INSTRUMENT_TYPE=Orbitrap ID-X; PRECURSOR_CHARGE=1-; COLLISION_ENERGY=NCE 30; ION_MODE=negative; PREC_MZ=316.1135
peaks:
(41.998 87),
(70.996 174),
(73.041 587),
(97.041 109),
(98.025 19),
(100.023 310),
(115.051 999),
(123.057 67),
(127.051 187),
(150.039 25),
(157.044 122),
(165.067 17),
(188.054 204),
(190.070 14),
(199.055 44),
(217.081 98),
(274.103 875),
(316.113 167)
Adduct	[M-H]-
Neutral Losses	C2H2O (ketene) to 274.103
Formula	C16H19N3O2S
Rdbe	9
Smiles	CC(=O)NCC(=O)NCc1sc(-c2ccccc2C)nc1C
